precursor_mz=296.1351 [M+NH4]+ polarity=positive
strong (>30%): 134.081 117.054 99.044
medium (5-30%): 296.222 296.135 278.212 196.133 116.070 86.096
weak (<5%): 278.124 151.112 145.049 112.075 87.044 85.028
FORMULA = C11H18O8
GROUPS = carboxylic acid, alcohol, glycoside
SMILES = C=C(CCOC1OC(CO)C(O)C(O)C1O)C(=O)O
NAME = Securiterpenoside
INSTRUMENT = Orbitrap ID-X
COLLISION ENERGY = NCE 20
